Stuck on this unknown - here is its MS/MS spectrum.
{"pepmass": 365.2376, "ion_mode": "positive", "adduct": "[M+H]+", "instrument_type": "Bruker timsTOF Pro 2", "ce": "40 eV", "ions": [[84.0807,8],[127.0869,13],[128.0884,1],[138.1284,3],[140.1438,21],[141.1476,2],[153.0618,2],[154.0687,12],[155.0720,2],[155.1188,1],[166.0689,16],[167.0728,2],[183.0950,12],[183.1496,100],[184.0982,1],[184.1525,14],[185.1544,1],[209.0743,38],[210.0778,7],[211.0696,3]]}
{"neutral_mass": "364.2297", "precursor_ion": "C19H33N4OS+", "fragments": "209.0743 C10H13N2OS+, 183.1496 C10H19N2O+, 166.0689 C9H12NS+, 140.1438 C9H18N+, 127.0869 C6H11N2O+", "diagnostic_ions": "84.0807 = tetrahydropyridinium (piperidine type)", "formula": "C19H32N4OS", "rdbe": "6", "groups": "tertiary amine; urea; piperidine; thiazole", "smiles": "CC(C)CN1CCC(NC(=O)NCCc2nc3c(s2)CCCC3)CC1", "name": "1-[1-(2-methylpropyl)piperidin-4-yl]-3-[2-(4,5,6,7-tetrahydro-1,3-benzothiazol-2-yl)ethyl]urea"}
